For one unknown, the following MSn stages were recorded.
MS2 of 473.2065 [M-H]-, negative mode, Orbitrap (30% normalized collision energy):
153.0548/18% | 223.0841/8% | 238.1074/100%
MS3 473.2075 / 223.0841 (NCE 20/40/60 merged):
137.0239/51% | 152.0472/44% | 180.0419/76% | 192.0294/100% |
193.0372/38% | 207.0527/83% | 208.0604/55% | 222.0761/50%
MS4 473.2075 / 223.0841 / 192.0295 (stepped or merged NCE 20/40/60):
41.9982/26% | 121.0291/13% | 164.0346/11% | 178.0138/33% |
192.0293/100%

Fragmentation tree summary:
C28H29N2O5-, minus C17H16NO gives C11H13NO4-, minus C2H7 gives C9H6NO4-
Formula: C28H30N2O5
Output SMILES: CCN(C(=O)c1cc(OC)c(OC)c(OC)c1)C(c1ccc(OC)cc1)c1c[nH]c2ccccc12
